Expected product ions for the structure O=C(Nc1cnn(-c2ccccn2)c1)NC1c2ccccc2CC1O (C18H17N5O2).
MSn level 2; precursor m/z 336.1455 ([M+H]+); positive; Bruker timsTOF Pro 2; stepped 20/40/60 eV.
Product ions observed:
77.039	6
78.034	14
79.055	7
91.055	5
103.055	6
105.070	21
115.054	7
131.060	7
133.065	67
160.051	8
187.062	78
204.088	100
